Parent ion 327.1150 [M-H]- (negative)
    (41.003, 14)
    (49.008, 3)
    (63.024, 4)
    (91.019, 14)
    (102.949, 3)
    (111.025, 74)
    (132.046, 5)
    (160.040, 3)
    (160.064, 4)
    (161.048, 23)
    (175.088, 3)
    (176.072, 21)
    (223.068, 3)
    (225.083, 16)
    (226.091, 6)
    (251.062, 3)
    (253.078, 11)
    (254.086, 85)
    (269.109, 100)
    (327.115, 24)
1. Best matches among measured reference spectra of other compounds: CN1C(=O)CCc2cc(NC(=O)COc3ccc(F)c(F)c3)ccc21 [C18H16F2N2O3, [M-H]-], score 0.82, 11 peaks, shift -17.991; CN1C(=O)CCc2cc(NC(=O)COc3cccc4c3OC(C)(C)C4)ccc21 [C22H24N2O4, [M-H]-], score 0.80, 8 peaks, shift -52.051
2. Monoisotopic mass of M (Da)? 328.1223
3. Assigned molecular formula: C18H17FN2O3
4. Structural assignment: CN1C(=O)CCc2cc(NC(=O)COc3ccc(F)cc3)ccc21
5. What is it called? 2-(4-fluorophenoxy)-N-(1-methyl-2-oxo-1,2,3,4-tetrahydroquinolin-6-yl)acetamide
6. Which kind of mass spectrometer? Orbitrap ID-X, MSn scans merged into one pseudo-MS2
7. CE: merged NCE 20/30/40/60
